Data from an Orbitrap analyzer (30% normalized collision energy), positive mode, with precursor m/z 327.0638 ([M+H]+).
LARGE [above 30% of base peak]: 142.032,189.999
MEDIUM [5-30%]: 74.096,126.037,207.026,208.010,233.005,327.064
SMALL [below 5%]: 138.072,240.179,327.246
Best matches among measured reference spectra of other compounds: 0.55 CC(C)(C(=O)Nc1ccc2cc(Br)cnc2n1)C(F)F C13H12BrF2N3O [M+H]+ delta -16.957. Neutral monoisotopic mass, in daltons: 326.0570. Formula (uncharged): C11H16F2N2O3S2. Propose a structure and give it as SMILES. Cc1ncsc1CCS(=O)(=O)NC(=O)C(C)C(C)(F)F.
